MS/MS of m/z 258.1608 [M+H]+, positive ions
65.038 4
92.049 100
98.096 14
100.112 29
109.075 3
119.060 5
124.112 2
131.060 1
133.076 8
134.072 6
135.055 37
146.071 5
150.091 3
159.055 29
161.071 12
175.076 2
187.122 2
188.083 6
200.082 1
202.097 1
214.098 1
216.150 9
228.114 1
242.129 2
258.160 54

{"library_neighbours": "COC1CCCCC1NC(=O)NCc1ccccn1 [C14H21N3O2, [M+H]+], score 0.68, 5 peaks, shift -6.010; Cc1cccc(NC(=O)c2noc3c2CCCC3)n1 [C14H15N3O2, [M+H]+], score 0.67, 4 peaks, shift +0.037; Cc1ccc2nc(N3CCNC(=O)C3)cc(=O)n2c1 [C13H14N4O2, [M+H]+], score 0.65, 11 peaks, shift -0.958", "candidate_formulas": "C15H19N3O (+2.8 ppm), C14H24ClNO (-4.3 ppm), C9H21F2N3O3 (-6.1 ppm), C10H19F4N3 (+7.8 ppm), C8H16FN9 (+8.8 ppm); 8 CHNOPSFCl formulas within 10 ppm", "formula": "C15H19N3O", "rdbe": "8", "smiles": "c12ccc(C)cn1c(=O)cc(N1CCC(C)CC1)n2", "name": "7-methyl-2-(4-methylpiperidin-1-yl)-4H-pyrido[1,2-a]pyrimidin-4-one", "instrument": "Bruker timsTOF Pro 2", "collision_energy": "40 eV", "ccs": "161.4"}
